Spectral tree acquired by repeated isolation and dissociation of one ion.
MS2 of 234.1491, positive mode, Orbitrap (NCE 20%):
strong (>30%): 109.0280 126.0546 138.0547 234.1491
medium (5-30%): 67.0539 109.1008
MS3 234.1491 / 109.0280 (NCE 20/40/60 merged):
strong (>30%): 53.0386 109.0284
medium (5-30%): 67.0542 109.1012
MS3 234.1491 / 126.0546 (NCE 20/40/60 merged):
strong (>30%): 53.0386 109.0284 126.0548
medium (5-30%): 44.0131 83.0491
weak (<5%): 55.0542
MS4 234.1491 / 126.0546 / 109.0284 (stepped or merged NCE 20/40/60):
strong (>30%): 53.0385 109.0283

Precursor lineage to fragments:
C14H20NO2+, minus C8H15N gives C6H5O2+
C14H20NO2+, minus C8H12 gives C6H8NO2+, minus H3N gives C6H5O2+
Adduct: [M+H-H2O]+
Formula: C14H21NO3
Smiles: C1CCCCCC1(O)CNC(=O)c1ccc(C)o1
